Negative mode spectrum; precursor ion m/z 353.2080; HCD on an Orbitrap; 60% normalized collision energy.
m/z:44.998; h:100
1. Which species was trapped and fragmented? [M+HCOO]-
2. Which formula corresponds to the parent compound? C17H28N2O3
3. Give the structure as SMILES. N(C(=O)NC1CC2(CCOCC2)C1)C1CC2(CCOCC2)C1
